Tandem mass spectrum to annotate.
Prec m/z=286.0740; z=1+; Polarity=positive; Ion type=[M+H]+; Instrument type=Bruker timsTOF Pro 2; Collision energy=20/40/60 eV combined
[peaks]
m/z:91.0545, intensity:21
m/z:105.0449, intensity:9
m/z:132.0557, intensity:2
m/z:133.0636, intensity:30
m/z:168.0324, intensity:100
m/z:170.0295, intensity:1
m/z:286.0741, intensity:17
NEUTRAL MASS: 285.0669
PRECURSOR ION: C15H13ClN3O+
FRAGMENTS: 168.0324 C7H7ClN3+, 91.0545 C7H7+
DIAGNOSTIC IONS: 91.0545 = benzyl/tropylium
FORMULA: C15H12ClN3O
RDBE: 11
GROUPS: amide; benzene ring; imidazole; aryl chloride
SMILES: c1(NC(=O)Cc2ccccc2)nc2c(Cl)cccc2[nH]1
